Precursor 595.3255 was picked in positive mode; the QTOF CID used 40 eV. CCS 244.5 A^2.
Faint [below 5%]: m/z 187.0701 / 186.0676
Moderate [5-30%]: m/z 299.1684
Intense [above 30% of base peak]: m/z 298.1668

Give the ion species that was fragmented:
[2M+H]+
Exact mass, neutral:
297.1590
Molecular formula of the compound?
C16H19N5O
Substructures:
amide; tertiary amine; benzene ring; piperazine; pyrrolidine
Resolved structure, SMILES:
Cc1ccc(-n2cnnc2)c(C(=O)N2CCN3CCC2C3)c1
Exam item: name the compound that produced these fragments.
4-[5-methyl-2-(4H-1,2,4-triazol-4-yl)benzoyl]-1,4-diazabicyclo[3.2.1]octane
